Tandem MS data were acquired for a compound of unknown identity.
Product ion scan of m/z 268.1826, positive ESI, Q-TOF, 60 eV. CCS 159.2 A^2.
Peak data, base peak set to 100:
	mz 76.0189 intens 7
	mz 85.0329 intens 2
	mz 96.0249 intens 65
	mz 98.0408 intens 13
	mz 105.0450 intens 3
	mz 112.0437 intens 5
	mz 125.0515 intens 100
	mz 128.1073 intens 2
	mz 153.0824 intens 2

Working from [M+H]+: M = 268.1826 - 1.0073 = 267.1753 Da.
9 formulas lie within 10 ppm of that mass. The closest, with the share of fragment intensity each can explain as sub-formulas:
C14H22FN3O +2.4 ppm, 100%
C17H21N3 +6.6 ppm, 5%
C9H25N5O2S +9.1 ppm, 87%
Flag: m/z 98.0408 has no C9H25N5O2S-derived formula; C14H22FN3O gives C5H5FN+.
Formula C14H22FN3O matches the most product ion signal (+2.4 ppm, 5 rings plus double bonds).
What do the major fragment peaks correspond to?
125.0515 C6H6FN2+, loss of C8H17NO
112.0437 C5H5FN2+, loss of C9H18NO
105.0450 C6H5N2+, loss of C8H18FNO
98.0408 C5H5FN+, loss of C9H18N2O
96.0249 C5H3FN+, loss of C9H20N2O
Explained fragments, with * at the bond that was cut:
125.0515 *CNc1ccc(F)cn1
112.0437 *Nc1ccc(F)cn1
105.0450 *CNc1ccc(*)cn1
98.0408 *c1ccc(F)cn1
So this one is N-[3-(2,6-dimethylmorpholin-4-yl)propyl]-5-fluoropyridin-2-amine, C14H22FN3O, with SMILES CC1CN(CCCNc2ccc(F)cn2)CC(C)O1.
